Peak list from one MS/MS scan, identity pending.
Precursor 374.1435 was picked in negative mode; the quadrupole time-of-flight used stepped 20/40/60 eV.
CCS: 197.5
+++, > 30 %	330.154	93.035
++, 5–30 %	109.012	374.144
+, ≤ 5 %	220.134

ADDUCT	[M-H]-
NEUTRAL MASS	375.1504
PRECURSOR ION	C20H24NO4S-
FRAGMENTS	330.154 C19H24NO2S-, 109.012 C6H5S-, 93.035 C6H5O-
NEUTRAL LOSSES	CO2 (carbon dioxide) to 330.154
FORMULA	C20H25NO4S
RDBE	9
GROUPS	carboxylic acid; tertiary amine; benzene ring; morpholine; thiophene
SMILES	Cc1sc(C(=O)O)cc1CN1CC(COc2ccccc2)OC(C)(C)C1
NAME	4-{[2,2-dimethyl-6-(phenoxymethyl)morpholin-4-yl]methyl}-5-methylthiophene-2-carboxylic acid
